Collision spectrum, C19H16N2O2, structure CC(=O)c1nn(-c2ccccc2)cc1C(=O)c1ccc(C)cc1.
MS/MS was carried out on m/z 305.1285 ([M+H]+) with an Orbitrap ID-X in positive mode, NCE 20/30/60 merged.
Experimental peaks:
TALL: [213.0657 305.1286]
MEDIUM: [43.0178 171.0553]
SHORT: [104.0493]
